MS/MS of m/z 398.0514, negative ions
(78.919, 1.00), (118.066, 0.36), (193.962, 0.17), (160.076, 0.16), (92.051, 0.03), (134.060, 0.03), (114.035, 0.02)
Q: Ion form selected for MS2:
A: [M-H]-
Q: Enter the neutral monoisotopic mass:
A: 399.0582
Q: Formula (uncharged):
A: C19H18BrN3O2
Q: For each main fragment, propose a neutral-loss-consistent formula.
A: 193.962 C8H5BrN-; 160.076 C10H10NO-; 118.066 C8H8N-; 92.051 C6H6N-; 78.919 Br-
Q: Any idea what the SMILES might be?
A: CC(=O)Nc1cccc(C(C)NC(=O)c2cc3cc(Br)ccc3[nH]2)c1
Q: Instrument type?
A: Bruker timsTOF Pro 2
Q: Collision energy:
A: 60 eV
Q: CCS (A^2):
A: 191.5
